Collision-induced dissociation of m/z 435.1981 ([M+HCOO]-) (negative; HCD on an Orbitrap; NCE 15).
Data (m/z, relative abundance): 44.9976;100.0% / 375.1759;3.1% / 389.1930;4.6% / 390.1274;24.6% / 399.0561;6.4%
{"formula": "C18H26N6O4", "fragments": "389.1930 C18H25N6O4-; 375.1759 C17H23N6O4-; 44.9976 CHO2-", "groups": "amide; methoxy; carbamate; piperidine", "smiles": "COc1ccc2nnc(CNC(=O)C3CCCN(C(=O)OC(C)(C)C)C3)n2n1"}
